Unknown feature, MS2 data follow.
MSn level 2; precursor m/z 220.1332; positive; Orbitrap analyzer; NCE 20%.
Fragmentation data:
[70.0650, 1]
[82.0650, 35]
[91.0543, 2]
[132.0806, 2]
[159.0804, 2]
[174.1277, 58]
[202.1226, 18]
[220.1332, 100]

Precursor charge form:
[M+H]+
MONOISOTOPIC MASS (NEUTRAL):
219.1259
Which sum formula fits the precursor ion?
C13H18NO2+
Assigned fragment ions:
202.1226 C13H16NO+; 174.1277 C12H16N+; 82.0650 C5H8N+
How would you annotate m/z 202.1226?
C13H16NO+
Which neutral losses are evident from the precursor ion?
H2O (water) to 202.1226, CH2O2 (formic acid (or H2O + CO)) to 174.1277
Identify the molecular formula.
C13H17NO2
IHD?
6
Q: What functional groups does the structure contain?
carboxylic acid; secondary amine; benzene ring; piperidine
Structure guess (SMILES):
O=C(O)C(c1ccccc1)C1CCNCC1
Which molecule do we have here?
a-Phenyl-4-piperidineacetic acid
